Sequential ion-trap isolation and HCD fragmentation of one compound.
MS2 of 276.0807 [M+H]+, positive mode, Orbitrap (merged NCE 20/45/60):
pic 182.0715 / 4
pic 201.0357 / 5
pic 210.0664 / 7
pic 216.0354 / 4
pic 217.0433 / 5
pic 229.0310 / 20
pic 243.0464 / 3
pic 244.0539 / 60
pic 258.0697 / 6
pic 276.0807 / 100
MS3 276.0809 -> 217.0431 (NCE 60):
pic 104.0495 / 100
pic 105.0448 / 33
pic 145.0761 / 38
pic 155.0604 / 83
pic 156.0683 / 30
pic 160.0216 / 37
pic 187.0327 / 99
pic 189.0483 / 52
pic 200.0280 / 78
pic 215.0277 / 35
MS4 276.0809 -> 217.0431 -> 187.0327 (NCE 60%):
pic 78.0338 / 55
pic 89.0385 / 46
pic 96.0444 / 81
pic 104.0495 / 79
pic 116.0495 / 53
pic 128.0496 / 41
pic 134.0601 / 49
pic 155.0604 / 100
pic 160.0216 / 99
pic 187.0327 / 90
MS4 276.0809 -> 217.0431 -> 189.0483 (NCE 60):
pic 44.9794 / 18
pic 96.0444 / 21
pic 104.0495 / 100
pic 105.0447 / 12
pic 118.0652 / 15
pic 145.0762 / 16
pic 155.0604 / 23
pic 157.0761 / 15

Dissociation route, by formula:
C13H14N3O2S+ -(C2H5NO)-> C11H9N2OS+ -(CH2O)-> C10H7N2S+
C13H14N3O2S+ -(C2H5NO)-> C11H9N2OS+ -(CO)-> C10H9N2S+
1. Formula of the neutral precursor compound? C13H13N3O2S
2. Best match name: Collismycin A
3. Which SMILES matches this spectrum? c1(OC)cc(-c2ccccn2)nc(C=NO)c1SC
